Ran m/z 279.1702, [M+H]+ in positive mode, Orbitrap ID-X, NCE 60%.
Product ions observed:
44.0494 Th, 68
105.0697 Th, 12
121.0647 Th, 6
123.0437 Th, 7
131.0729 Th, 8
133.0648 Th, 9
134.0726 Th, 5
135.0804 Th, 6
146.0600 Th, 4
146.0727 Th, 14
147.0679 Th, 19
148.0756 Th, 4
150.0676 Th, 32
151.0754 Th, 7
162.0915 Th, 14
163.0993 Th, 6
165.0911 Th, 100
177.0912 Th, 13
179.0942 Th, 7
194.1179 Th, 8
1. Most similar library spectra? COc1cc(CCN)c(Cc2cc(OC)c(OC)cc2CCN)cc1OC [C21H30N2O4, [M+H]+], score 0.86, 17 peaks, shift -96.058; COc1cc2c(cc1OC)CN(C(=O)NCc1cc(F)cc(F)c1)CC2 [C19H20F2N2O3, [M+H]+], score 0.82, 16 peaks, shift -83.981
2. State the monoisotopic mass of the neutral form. 278.1630
3. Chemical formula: C15H22N2O3
4. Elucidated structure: C1c2cc(OC)c(OC)cc2CCN1C(=O)CCNC
